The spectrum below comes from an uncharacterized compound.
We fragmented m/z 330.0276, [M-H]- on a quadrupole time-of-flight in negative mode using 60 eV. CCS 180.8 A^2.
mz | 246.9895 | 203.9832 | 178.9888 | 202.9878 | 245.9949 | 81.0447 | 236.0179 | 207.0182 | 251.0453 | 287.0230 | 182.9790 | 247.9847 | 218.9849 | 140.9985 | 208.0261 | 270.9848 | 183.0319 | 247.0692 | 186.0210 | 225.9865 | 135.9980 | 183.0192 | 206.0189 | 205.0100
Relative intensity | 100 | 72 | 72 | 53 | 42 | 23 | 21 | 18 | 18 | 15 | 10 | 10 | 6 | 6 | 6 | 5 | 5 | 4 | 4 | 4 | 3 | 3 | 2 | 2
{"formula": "C13H9ClF3N3O2", "name": "3-chloro-N-(6-methyl-2-oxo-1,2-dihydropyrimidin-4-yl)-5-(trifluoromethyl)benzamide", "smiles": "[nH]1c(C)cc(NC(=O)c2cc(Cl)cc(C(F)(F)F)c2)nc1=O"}
